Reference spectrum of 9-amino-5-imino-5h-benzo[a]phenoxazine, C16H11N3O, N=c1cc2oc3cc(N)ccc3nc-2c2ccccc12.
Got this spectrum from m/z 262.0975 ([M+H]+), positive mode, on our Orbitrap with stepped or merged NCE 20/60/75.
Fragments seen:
{"mz": [65.039, 80.049, 92.049, 106.065, 140.050, 190.065, 216.069, 217.076, 220.087, 233.095, 245.071, 262.098], "I": [3, 3, 4, 6, 5, 9, 3, 3, 3, 3, 13, 100]}
